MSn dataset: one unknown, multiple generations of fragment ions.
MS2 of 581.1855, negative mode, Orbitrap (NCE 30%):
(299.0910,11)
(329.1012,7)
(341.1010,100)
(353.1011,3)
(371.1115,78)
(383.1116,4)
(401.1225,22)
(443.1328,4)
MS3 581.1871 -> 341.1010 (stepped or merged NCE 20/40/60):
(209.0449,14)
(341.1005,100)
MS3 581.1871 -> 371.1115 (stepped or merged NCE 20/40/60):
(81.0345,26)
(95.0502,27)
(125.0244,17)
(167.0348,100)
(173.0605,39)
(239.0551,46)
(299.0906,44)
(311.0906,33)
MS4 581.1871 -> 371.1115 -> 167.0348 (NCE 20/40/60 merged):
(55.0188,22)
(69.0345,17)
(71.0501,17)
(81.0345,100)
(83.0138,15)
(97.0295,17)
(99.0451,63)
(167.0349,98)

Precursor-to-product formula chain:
C27H33O14- -(C8H16O8)-> C19H17O6-
C27H33O14- -(C7H14O7)-> C20H19O7-
adduct	[M-H]-
formula	C27H34O14
class	Phenylpropanoids and polyketides > Linear 1,3-diarylpropanoids > Chalcones and dihydrochalcones
smiles	O=C(CCc1ccccc1)c1c(O)c(C2OC(CO)C(O)C(O)C2O)c(O)c(C2OC(CO)C(O)C(O)C2O)c1O
